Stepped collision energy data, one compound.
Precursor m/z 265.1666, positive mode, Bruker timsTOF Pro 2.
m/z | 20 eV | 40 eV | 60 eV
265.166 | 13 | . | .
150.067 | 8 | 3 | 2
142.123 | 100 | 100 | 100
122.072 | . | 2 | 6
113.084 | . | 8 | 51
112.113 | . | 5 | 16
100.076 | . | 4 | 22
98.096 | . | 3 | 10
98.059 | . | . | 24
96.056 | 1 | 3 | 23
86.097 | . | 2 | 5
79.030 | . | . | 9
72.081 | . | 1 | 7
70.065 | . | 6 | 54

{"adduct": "[M+H]+", "fragments": "142.123 C8H16NO+; 112.113 C7H14N+; 100.076 C5H10NO+; 98.096 C6H12N+; 98.059 C5H8NO+; 96.056 C4H6N3+; 70.065 C4H8N+", "formula": "C13H20N4O2", "smiles": "CCC1CN(C(C)C(=O)Nc2ncccn2)CCO1"}
